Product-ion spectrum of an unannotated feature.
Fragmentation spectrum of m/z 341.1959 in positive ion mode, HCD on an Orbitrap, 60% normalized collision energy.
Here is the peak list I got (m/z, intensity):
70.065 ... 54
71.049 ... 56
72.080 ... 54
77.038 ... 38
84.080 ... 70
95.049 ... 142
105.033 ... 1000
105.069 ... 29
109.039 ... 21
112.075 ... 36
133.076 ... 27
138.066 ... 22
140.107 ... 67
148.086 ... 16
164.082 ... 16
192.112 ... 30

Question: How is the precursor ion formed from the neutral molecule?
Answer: [M+H]+
Question: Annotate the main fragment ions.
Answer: 105.033 C7H5O+, 95.049 C6H7O+, 84.080 C5H10N+
Question: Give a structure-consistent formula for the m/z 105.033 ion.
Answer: C7H5O+
Question: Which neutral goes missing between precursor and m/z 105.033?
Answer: C12H20N4O
Question: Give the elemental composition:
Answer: C19H24N4O2
Question: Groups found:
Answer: amide, tertiary amine, benzene ring, piperidine, pyrazole
Question: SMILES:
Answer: c1(C2CCCN(C3CCOC3)C2)[nH]ncc1NC(=O)c1ccccc1
